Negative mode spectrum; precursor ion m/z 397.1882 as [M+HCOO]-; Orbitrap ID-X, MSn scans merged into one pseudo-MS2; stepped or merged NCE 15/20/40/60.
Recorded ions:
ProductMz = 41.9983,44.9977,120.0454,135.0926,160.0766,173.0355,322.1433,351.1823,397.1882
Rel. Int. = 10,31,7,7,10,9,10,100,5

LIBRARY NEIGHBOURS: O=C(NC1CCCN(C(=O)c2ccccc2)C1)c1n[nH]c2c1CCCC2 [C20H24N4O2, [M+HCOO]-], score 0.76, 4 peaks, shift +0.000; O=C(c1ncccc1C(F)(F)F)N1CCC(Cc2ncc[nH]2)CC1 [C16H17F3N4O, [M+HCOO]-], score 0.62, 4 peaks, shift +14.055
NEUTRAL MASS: 352.1899
CANDIDATE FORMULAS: C20H24N4O2 (+0.2 ppm), C20H32OS2 (+1.5 ppm), C17H25FN4O3 (-3.0 ppm), C19H28O6 (+4.0 ppm); 22 CHNOPSFCl formulas within 5 ppm
FORMULA: C20H24N4O2
FRAGMENTS: 351.1823 C20H23N4O2-; 173.0355 C9H5N2O2-; 160.0766 C10H10NO-; 135.0926 C8H11N2-; 120.0454 C7H6NO-; 41.9983 CNO-
SMILES: Cn1nc2c(c1CNC(=O)c1cccc(C(=O)NC3CC3)c1)CCCC2
